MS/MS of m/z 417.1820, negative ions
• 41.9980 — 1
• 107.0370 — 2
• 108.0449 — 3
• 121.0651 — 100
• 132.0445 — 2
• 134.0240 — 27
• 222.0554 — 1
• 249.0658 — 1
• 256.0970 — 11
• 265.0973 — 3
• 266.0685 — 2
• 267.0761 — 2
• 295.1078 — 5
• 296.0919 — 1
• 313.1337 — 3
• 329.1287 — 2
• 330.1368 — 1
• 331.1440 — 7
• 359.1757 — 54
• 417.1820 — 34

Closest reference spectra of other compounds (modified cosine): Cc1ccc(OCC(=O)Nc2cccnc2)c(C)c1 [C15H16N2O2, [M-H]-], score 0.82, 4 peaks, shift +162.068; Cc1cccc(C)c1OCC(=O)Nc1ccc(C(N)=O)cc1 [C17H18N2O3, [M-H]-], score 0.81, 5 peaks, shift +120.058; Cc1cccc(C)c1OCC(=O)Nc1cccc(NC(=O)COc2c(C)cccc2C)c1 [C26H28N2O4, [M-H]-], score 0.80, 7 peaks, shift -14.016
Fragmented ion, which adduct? [M-H]-
Which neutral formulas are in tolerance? C25H26N2O4 (0.0 ppm), C14H31FN4O7S (-1.1 ppm), C19H35N2O2PS2 (+3.6 ppm), C14H28F2N4O8 (+4.2 ppm), C13H30N4O11 (-4.4 ppm); 69 CHNOPSFCl formulas within 5 ppm
Suggest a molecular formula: C25H26N2O4
MS2 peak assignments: 359.1757 C23H23N2O2-, 134.0240 C7H4NO2-, 121.0651 C8H9O-
Substructure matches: amide, benzene ring
Chemical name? 3-{[(2,6-dimethylphenoxy)acetyl]amino}-N-(2-ethoxyphenyl)benzamide
Proposed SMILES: Cc1cccc(C)c1OCC(=O)Nc1cccc(C(=O)Nc2ccccc2OCC)c1
Instrument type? Orbitrap ID-X
Which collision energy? stepped or merged NCE 20/30/60
